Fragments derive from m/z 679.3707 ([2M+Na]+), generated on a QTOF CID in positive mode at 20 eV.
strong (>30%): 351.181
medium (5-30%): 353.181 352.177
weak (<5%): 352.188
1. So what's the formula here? C18H24N4O2
